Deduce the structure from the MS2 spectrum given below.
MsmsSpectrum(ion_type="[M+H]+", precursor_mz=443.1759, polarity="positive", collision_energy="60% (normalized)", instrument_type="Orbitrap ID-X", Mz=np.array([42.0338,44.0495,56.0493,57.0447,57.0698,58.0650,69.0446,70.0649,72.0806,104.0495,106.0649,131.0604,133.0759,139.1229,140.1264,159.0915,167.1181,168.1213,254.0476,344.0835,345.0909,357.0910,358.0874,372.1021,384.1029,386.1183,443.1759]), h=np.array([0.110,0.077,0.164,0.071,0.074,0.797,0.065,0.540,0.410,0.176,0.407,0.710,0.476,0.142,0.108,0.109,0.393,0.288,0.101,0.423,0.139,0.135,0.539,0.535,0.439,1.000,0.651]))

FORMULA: C25H23ClN6
SMILES: c1(-c2nc3ccc(N4CCN(C)CC4)cc3[nH]2)ccc2nc(-c3ccc(Cl)cc3)[nH]c2c1
